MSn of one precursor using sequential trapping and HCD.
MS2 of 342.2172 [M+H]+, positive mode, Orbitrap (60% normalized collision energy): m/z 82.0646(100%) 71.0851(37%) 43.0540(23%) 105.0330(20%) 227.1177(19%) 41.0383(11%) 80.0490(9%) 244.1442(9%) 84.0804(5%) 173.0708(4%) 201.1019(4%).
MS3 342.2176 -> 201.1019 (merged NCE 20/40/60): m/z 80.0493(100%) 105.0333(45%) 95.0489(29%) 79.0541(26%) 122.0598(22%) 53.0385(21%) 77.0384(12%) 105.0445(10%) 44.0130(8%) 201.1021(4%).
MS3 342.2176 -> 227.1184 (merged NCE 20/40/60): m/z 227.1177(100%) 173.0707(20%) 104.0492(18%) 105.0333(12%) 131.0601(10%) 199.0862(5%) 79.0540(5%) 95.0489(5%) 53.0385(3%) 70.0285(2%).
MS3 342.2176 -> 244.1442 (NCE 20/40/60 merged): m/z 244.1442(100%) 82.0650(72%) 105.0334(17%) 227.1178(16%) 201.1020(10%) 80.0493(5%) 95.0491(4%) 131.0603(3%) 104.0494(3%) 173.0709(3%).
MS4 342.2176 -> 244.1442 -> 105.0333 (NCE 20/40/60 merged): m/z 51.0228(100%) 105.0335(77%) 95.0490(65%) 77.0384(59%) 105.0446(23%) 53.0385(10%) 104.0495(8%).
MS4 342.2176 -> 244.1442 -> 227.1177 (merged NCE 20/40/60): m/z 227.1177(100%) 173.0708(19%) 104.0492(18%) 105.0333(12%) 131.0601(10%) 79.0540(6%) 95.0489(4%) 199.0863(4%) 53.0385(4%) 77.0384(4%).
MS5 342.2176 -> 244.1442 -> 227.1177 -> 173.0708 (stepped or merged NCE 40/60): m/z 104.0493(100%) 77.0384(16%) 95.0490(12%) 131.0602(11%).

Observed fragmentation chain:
C20H28N3O2+ -(C8H15NO)-> C12H13N2O+
C20H28N3O2+ -(C6H13NO)-> C14H15N2O+
C20H28N3O2+ -(C6H10O)-> C14H18N3O+ -(C7H13N3)-> C7H5O+
C20H28N3O2+ -(C6H10O)-> C14H18N3O+ -(H3N)-> C14H15N2O+ -(C4H6)-> C10H9N2O+
Question: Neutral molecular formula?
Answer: C20H27N3O2
Question: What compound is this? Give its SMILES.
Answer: CCC(CC)C(=O)N1CCC(Cc2nnc(-c3ccccc3)o2)CC1
